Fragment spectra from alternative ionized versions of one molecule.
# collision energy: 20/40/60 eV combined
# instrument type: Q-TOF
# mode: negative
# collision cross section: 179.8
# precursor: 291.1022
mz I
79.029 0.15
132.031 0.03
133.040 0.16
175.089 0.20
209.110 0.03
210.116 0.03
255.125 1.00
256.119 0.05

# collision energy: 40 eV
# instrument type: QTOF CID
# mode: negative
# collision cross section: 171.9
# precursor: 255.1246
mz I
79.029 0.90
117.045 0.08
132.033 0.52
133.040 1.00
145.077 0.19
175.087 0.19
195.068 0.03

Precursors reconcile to 256.1328 from 291.1022 as [M+Cl]-; 256.1319 from 255.1246 as [M-H]-.
Formula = C14H16N4O
Fragments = from the [M+Cl]- precursor, 255.125 C14H15N4O-; 133.040 C7H5N2O-; 79.029 C4H3N2-
Smiles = CCCNc1ccccc1NC(=O)c1ccnnc1
Name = N-[2-(propylamino)phenyl]pyridazine-4-carboxamide
